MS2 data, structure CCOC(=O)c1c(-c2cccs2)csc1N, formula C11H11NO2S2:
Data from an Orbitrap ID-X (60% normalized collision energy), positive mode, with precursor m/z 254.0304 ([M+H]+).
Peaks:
152.983:100, 109.011:36, 180.978:34, 121.011:30, 136.022:30, 97.011:25, 95.990:23, 53.002:18
